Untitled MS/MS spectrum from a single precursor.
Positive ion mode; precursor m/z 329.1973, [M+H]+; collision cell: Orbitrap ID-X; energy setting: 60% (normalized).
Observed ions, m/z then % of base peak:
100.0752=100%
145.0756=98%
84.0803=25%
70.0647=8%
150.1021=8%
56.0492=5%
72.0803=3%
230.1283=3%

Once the [M+H]+ adduct is accounted for, M = 329.1973 - 1.0073 = 328.1900 Da.
Candidates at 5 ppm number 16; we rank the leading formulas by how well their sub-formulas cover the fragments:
C18H24N4O2 +0.3 ppm, 100%
C11H21FN10O +5.0 ppm, 100%
C15H25FN4O3 -3.2 ppm, 60%
Parsimony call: C18H24N4O2 (+0.3 ppm, RDBE 9) beats C11H21FN10O, which covers the fragments equally but needs more heteroatom kinds.
Product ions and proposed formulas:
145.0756 C9H9N2+, loss of C9H16N2O2
100.0752 C5H10NO+, loss of C13H15N3O; methylene-morpholinium
84.0803 C5H10N+, loss of C13H15N3O2
70.0647 C4H8N+, loss of C14H17N3O2; pyrrolinium (proline/pyrrolidine immonium)
56.0492 C3H6N+, loss of C15H19N3O2
Fragments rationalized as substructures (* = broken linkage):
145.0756 *Cc1nc2ccccc2n1C*
100.0752 *CN1CCOCC1
70.0647 *N1CCCC1
Identified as O=C(Cn1c(CN2CCOCC2)nc2ccccc21)N1CCCC1 (molecular formula C18H24N4O2).
